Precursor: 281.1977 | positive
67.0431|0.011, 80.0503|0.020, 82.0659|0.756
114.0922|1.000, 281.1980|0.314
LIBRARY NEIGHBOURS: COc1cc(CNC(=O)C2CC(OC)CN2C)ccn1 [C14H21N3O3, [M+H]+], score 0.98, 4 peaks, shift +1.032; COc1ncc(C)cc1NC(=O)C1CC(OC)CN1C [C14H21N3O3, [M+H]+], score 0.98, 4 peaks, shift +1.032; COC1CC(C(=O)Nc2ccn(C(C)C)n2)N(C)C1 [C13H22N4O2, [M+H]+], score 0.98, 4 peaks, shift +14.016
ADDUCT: [M+H]+
FORMULA: C14H24N4O2
RDBE: 5
GROUPS: amide; methoxy; tertiary amine; pyrrolidine; pyrazole
NAME: (2S,4S)-4-methoxy-1-methyl-N-[1-methyl-3-(propan-2-yl)-1H-pyrazol-4-yl]pyrrolidine-2-carboxamide
SMILES: COC1CC(C(=O)Nc2cn(C)nc2C(C)C)N(C)C1
INSTRUMENT: Bruker timsTOF Pro 2
COLLISION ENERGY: stepped 20/40/60 eV
CCS: 167.8
